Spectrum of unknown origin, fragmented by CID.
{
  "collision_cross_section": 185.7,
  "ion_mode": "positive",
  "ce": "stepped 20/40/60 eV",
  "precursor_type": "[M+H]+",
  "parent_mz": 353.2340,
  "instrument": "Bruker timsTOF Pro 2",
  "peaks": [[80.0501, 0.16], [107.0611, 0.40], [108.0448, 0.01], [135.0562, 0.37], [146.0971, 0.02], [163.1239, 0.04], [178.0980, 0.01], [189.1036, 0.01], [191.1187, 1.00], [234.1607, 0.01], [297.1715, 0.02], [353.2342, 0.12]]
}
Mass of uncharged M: 352.2263. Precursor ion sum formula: C21H29N4O+. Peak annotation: 191.1187 C11H15N2O+; 163.1239 C10H15N2+; 135.0562 C7H7N2O+; 107.0611 C6H7N2+. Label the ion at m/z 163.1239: C10H15N2+. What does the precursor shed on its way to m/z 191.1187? C10H14N2. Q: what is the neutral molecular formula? C21H28N4O. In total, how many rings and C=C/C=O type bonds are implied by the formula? 10. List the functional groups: amide, aniline nitrogen, benzene ring, pyrazole. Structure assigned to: 4-[1-(butan-2-yl)-5-cyclopropyl-1H-pyrazole-4-carbonyl]-1-methyl-2,3,4,5-tetrahydro-1H-1,4-benzodiazepine. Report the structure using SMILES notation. CCC(C)n1ncc(C(=O)N2CCN(C)c3ccccc3C2)c1C1CC1.
